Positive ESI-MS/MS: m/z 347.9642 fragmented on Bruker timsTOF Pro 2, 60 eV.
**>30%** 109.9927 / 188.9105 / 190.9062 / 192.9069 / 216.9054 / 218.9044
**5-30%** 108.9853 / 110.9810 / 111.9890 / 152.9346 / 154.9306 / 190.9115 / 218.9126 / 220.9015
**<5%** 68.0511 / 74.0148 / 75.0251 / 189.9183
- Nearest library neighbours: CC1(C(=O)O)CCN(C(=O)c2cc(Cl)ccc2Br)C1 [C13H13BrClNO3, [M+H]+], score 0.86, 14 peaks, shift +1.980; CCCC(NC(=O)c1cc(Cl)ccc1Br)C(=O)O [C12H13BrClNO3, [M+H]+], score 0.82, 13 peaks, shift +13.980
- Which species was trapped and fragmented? [M+H]+
- What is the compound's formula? C12H11BrClNO4
- What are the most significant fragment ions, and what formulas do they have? 216.9054 C7H3BrClO+, 188.9105 C6H3BrCl+, 152.9346 C6H2Br+, 109.9927 C6H3Cl+, 108.9853 C6H2Cl+
- Give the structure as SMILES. O=C(O)C1CN(C(=O)c2cc(Br)ccc2Cl)CCO1
